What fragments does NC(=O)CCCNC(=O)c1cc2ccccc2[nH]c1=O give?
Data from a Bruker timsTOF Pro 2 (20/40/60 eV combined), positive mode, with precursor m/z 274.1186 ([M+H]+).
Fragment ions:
strong (>30%): 116.050 [C8H6N+] 172.040 [C10H6NO2+]
medium (5-30%): 89.039 128.050 [C9H6N+] 257.093 [C14H13N2O3+]
weak (<5%): 86.060 [C4H8NO+] 101.039 144.045 [C9H6NO+] 274.119 [C14H16N3O3+]
CCS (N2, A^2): 160.1
